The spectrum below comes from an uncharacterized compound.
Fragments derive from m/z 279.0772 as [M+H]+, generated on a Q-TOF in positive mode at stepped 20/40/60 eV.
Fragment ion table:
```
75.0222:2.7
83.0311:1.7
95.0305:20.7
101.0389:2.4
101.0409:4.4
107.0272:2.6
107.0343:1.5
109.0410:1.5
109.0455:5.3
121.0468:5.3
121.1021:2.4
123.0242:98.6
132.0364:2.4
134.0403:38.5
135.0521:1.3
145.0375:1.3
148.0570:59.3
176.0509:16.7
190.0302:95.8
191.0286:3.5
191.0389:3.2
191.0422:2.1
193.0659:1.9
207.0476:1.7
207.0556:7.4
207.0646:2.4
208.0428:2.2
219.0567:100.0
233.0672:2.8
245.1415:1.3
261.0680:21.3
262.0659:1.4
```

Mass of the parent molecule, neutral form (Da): 278.0703
Losses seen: H2O (water) to 261.0680; C2H4O2 (acetic acid) to 219.0567
What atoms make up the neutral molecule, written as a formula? C13H11FN2O4
What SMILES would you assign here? O=C(O)CCNC(=O)c1cc(-c2ccc(F)cc2)on1
